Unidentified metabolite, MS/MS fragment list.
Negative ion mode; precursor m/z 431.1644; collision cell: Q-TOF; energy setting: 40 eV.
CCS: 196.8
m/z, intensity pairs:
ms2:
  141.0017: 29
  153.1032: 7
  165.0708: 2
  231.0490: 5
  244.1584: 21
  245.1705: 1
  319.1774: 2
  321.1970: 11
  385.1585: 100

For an [M+HCOO]- ion, the uncharged species has mass 431.1644 - 44.9982 = 386.1662 Da.
Searched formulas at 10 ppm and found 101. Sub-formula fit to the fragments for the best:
C19H28F2N2S2 0.0 ppm, 99%
C11H24F2N8O3S +0.5 ppm, 100%
C21H26N2O3S -0.6 ppm, 100%
C15H27N6O2PS +2.1 ppm, 100%
C14H23FN8O2S +3.4 ppm, 100%
Tied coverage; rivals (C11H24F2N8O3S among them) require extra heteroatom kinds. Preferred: C21H26N2O3S, -0.6 ppm, RDBE 10.
How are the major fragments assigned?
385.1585 C21H25N2O3S-, loss of formic acid from the adduct (CH2O2)
231.0490 C13H11O2S-, loss of C9H16N2O3
153.1032 C8H13N2O-, loss of C14H14O4S
141.0017 C6H5O2S-, loss of C16H22N2O3
Cleavage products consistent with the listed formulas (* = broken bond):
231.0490 *c1cccc(CS(=O)(=O)c2ccccc2)c1
153.1032 *C(=O)N1CCCC(C)C1CN
141.0017 *S(=O)(=O)c1ccccc1
The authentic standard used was 1-(1-{3-[(benzenesulfonyl)methyl]benzoyl}-3-methylpiperidin-2-yl)methanamine, C21H26N2O3S, SMILES CC1CCCN(C(=O)c2cccc(CS(=O)(=O)c3ccccc3)c2)C1CN.
